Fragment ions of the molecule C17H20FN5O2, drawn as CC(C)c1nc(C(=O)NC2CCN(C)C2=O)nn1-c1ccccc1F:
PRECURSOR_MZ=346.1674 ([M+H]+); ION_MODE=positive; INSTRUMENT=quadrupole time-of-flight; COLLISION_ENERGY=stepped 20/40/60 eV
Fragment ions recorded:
Strong [over 30%]: 98.061 [C5H8NO+], 232.090 [C12H11FN3O+], 300.163 [C16H19FN5+], 328.158 [C17H19FN5O+], 346.169 [C17H21FN5O2+]
Medium [5 to 30%]: 83.030, 135.036, 231.105 [C12H12FN4+], 257.120 [C14H14FN4+]
Weak [up to 5%]: 95.030 [C6H4F+], 107.030, 123.036, 163.032, 250.099, 275.131 [C14H16FN4O+], 286.148 [C15H17FN5+]
